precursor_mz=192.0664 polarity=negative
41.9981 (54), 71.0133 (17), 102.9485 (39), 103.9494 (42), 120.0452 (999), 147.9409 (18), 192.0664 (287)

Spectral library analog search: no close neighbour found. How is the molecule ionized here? [M-H]-. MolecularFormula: C10H11NO3. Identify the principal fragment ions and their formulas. 120.0452 C7H6NO-; 41.9981 CNO-. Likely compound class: Benzenoids > Benzene and substituted derivatives. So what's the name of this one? Betamipron. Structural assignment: O=C(O)CCNC(=O)c1ccccc1. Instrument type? Orbitrap ID-X. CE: NCE 20%.
